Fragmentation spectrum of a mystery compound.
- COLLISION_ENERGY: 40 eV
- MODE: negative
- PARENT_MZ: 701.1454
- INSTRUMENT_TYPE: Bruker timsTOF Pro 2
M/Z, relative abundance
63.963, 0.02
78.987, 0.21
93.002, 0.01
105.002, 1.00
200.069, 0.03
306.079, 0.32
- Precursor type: [2M-H]-
- Formula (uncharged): C14H16F3NO4S
- What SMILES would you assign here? O=C(O)CS(=O)(=O)CCN1CCc2ccc(C(F)(F)F)cc2C1
